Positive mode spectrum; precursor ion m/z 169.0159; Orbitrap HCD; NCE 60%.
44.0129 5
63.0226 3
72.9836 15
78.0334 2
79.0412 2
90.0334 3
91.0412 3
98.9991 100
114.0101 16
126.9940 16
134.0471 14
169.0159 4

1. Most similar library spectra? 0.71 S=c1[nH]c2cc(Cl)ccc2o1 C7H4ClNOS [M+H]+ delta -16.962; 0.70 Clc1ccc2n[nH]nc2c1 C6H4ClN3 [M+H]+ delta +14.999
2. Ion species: [M+H]+
3. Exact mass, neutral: 168.0090
4. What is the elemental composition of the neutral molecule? C7H5ClN2O
5. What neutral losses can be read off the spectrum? Cl (a chlorine radical) to 134.0471
6. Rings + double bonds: 6
7. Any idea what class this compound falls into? Organoheterocyclic compounds > Benzoxazoles
8. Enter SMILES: Nc1nc2cc(Cl)ccc2o1
9. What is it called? Zoxazolamine
